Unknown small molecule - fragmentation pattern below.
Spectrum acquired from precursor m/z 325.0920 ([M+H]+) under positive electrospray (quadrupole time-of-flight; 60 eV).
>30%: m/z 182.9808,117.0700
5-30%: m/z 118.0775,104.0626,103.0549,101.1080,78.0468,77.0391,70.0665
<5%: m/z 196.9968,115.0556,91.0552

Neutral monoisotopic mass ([M+H]+): 325.0920 - 1.0073 = 324.0847 Da
Allowing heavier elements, C15H21BrN2O fits at +3.1 ppm (RDBE 6).
Assigned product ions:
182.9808 C8H8Br+, loss of C7H14N2O
118.0775 C9H10+, loss of C6H12BrN2O
117.0700 C9H9+, loss of C6H13BrN2O
104.0626 C8H8+, loss of C7H14BrN2O
103.0549 C8H7+, loss of C7H15BrN2O
101.1080 C5H13N2+, loss of C10H9BrO
70.0665 C4H8N+, loss of C11H14BrNO; pyrrolinium (proline/pyrrolidine immonium)
Fragment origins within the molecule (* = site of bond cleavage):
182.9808 *Cc1ccc(Br)c(C)c1
118.0775 *CCc1ccc(*)c(C)c1
117.0700 *CCc1ccc(*)c(C)c1
104.0626 *Cc1ccc(*)c(C)c1
Formula C15H21BrN2O - structure Cc1cc(CCC(=O)N(C)C2CCNC2)ccc1Br.
